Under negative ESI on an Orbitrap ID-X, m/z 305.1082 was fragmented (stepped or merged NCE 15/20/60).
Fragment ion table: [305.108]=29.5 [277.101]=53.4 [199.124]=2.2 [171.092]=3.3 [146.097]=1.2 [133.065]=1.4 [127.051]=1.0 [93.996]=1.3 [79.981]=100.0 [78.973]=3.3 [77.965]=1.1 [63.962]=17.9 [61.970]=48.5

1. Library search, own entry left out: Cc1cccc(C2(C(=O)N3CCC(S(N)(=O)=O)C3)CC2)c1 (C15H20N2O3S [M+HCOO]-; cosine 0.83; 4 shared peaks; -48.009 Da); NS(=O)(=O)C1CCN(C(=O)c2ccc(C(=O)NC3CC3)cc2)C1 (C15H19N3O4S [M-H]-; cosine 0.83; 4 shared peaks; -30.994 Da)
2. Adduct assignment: [M-H]-
3. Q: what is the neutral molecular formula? C14H18N4O2S
4. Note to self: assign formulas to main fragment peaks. 79.981 H2NO2S-; 78.973 HNO2S-; 63.962 O2S-; 61.970 NOS-
5. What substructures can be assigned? sulfonamide, benzene ring
6. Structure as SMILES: NS(=O)(=O)CCc1cn(-c2cccc3c2CCCC3)nn1
